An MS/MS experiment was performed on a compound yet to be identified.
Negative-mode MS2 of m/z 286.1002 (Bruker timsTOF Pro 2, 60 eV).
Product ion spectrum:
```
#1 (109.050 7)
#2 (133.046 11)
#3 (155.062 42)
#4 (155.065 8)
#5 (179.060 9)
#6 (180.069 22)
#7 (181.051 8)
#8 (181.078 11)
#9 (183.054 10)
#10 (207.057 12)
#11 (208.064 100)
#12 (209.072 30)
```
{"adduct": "[M-H]-", "formula": "C15H14FN3O2", "groups": "amide; benzene ring; pyrimidine; aryl fluoride", "smiles": "CNC(=O)c1cnc(C=Cc2cc(C)ccc2F)[nH]c1=O"}
